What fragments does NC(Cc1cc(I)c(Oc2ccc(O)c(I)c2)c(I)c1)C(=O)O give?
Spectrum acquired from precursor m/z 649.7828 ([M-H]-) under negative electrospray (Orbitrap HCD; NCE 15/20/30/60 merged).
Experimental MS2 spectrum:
72.0086 (4, C2H2NO2-), 126.9045 (100, I-), 448.8522 (3, C13H7I2O2-), 632.7552 (5, C15H8I3O4-), 649.7828 (5, C15H11I3NO4-)
